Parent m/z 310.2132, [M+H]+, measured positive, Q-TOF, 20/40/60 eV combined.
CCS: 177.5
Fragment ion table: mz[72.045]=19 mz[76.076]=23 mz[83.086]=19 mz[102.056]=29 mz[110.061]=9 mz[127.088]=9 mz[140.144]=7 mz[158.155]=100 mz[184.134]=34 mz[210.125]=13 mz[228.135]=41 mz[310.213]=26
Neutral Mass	309.2052
Precursor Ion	C16H28N3O3+
Fragments	228.135 C10H18N3O3+, 184.134 C10H18NO2+, 158.155 C9H20NO+
Formula	C16H27N3O3
Rdbe	5
Groups	alcohol; urea
Smiles	CCc1noc(C)c1NC(=O)N(CC(C)O)C1CCCCC1
